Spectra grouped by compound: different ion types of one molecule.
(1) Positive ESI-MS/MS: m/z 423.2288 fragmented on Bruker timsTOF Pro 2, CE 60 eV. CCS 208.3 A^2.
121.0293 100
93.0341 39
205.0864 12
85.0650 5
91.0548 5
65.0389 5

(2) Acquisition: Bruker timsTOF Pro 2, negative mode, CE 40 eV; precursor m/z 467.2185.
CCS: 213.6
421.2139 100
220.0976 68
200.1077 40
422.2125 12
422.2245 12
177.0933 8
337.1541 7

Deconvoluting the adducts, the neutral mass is 422.2215 from 423.2288 as [M+H]+, 422.2203 from 467.2185 as [M+HCOO]-.
Formula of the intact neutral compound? C25H30N2O4
Identify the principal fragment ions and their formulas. from the [M+HCOO]- precursor, 422.2245 C25H30N2O4-; 421.2139 C25H29N2O4-; 220.0976 C12H14NO3-; 200.1077 C13H14NO-; 177.0933 C11H13O2-
Suggested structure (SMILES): c1(OCC2CCCO2)cccc(C(=O)N2CCC(C(=O)NCc3ccccc3)CC2)c1
